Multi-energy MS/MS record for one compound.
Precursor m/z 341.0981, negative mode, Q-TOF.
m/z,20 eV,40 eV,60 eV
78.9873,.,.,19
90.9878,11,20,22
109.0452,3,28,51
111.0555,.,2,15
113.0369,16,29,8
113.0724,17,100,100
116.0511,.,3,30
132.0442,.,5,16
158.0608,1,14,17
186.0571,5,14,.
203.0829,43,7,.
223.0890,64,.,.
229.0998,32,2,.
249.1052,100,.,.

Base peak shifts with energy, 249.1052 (C13H14FN2O2-) first, then 113.0724 (C5H9N2O-) at the top of the ramp.
Precursor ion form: [M-H]-
Write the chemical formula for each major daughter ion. 249.1052 C13H14FN2O2-, 223.0890 C11H12FN2O2-, 203.0829 C11H11N2O2-, 158.0608 C10H8NO-, 132.0442 C8H6NO-, 116.0511 C8H6N-, 113.0724 C5H9N2O-, 111.0555 C5H7N2O-
Formula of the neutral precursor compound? C15H19FN2O4S
Best-matching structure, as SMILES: CC(NC(=O)Cc1ccccc1F)C(=O)N1CCS(=O)(=O)CC1
Name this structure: N-[1-(1,1-dioxo-1lambda6-thiomorpholin-4-yl)-1-oxopropan-2-yl]-2-(2-fluorophenyl)acetamide
